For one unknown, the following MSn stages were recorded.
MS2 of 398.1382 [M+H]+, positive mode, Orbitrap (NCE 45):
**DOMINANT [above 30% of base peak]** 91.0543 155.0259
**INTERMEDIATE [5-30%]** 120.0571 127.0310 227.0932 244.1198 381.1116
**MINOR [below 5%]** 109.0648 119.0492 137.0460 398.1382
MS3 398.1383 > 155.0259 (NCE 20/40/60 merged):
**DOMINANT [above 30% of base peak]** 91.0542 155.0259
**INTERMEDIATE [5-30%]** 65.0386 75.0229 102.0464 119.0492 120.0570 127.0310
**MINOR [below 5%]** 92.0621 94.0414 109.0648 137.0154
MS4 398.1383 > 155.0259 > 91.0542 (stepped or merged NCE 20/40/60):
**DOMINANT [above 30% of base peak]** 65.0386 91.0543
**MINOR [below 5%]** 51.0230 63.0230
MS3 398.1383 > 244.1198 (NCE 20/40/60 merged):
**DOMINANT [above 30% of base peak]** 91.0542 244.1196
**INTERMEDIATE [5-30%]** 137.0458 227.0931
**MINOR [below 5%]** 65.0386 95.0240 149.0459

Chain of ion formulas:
C20H21ClN5O2+ -(C12H13N5O)-> C8H8ClO+ -(CHClO)-> C7H7+
C20H21ClN5O2+ -(C8H7ClO)-> C12H14N5O+
Which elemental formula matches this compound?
C20H20ClN5O2
Putative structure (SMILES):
NC(=O)c1cnc(NCCc2ccc(O)c(Cl)c2)nc1NCc1ccccc1
